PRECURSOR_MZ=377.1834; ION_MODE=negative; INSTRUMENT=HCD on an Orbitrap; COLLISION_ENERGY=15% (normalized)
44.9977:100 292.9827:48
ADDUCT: [M+HCOO]-
CANDIDATE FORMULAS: C17H24N4O3 (+1.1 ppm), C14H28ClF3N2O (+2.9 ppm), C15H29N2O4P (-3.9 ppm); 14 CHNOPSFCl formulas within 5 ppm
FORMULA: C17H24N4O3
SMILES: Cc1ccccc1OCC(O)Cn1cc(C(N)C2CCCO2)nn1
